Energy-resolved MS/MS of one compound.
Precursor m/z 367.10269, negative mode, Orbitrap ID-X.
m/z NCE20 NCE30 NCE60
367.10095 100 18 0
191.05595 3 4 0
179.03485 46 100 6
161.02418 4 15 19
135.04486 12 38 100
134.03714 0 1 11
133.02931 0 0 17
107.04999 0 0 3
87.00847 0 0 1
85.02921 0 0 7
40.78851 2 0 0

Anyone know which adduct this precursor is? [M-H]-
Composition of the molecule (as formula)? C17H20O9
Class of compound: Organooxygen compounds / Alcohols and polyols
Which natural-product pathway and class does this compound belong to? Shikimates and Phenylpropanoids; Phenylpropanoids (C6-C3); Cinnamic acids and derivatives
Write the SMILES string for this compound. COC(=O)C1(O)CC(O)C(O)C(OC(=O)C=Cc2ccc(O)c(O)c2)C1
Molecule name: Methyl chlorogenate
Natural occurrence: Sinoadina racemosa, Chimarrhis turbinata, Centaurea bracteata, Viburnum dilatatum and others
